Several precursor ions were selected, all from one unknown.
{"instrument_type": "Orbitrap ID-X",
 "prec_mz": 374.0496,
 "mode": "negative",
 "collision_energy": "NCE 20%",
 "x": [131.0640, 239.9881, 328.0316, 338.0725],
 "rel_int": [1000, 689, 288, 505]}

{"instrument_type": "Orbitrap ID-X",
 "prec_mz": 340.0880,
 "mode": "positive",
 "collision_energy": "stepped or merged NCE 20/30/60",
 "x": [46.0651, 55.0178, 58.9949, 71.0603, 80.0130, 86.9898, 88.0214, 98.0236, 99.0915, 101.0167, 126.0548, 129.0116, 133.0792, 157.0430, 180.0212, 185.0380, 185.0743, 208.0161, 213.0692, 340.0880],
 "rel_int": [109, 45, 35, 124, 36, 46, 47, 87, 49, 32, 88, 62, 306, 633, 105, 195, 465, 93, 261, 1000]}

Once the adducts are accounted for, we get 339.0802 from 374.0496 as [M+Cl]-, 339.0807 from 340.0880 as [M+H]+.
{"formula": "C15H18ClN3O2S", "fragments": "from the [M+H]+ precursor, 213.0692 C9H13N2O2S+; 185.0743 C8H13N2OS+; 185.0380 C7H9N2O2S+; 157.0430 C6H9N2OS+; 133.0792 C5H13N2S+", "smiles": "CCN=C1SC(C(=O)Nc2ccc(Cl)cc2)CC(=O)N1CC"}
